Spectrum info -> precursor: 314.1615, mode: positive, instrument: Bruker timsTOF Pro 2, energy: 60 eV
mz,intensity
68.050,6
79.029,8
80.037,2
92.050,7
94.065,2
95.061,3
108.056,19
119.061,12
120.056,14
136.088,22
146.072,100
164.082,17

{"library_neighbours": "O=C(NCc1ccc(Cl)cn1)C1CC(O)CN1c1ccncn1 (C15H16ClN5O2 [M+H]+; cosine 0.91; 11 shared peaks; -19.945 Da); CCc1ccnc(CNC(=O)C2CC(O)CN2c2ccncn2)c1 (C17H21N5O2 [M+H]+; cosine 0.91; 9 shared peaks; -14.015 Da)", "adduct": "[M+H]+", "neutral_mass": "313.1539", "candidate_formulas": "C16H19N5O2 (+1.1 ppm), C13H25F2NO3S (+6.1 ppm), C10H21F2N5O4 (-6.2 ppm); 26 CHNOPSFCl formulas within 10 ppm", "formula": "C16H19N5O2", "smiles": "c1cc(C)cc(CNC(=O)C2CC(O)CN2c2ccncn2)n1"}
